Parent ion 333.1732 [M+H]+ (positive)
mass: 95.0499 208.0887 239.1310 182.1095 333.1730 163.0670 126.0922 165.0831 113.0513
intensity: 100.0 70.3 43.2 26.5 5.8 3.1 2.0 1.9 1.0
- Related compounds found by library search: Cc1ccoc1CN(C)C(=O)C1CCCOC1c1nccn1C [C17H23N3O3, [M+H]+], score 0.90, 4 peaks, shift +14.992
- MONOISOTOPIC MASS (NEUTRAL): 332.1649
- Elemental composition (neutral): C17H21FN4O2
- Major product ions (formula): 239.1310 C11H16FN4O+, 208.0887 C10H11FN3O+, 182.1095 C9H13FN3+, 163.0670 C9H8FN2+
- Connectivity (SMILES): Cc1ccc(CN(C)C(=O)NC2CCN(c3ncccc3F)C2)o1
- Chemical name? 1-[1-(3-fluoropyridin-2-yl)pyrrolidin-3-yl]-3-methyl-3-[(5-methylfuran-2-yl)methyl]urea
- Instrument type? Bruker timsTOF Pro 2
- Which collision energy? 20 eV
- Collision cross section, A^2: 176.4
